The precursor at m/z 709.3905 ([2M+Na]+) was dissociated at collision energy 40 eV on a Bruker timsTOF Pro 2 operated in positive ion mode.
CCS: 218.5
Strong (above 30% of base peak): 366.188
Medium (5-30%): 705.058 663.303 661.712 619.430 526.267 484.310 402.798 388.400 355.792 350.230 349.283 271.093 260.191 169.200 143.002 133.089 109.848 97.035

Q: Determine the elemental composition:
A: C18H25N5O2
Q: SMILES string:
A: CCn1cnnc1C1CCN(C(=O)c2ccc(OC(C)C)nc2)CC1
